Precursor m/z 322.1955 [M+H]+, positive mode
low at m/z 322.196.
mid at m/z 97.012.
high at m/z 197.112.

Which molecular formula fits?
C17H27N3OS
Can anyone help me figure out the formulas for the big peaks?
197.112 C10H17N2S+; 97.012 C5H5S+
Structure, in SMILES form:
O=C(NC1CCCCC1)N1CCCN(Cc2cccs2)CC1
Instrument:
Bruker timsTOF Pro 2
Which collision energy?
20 eV
Collision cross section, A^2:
178.6
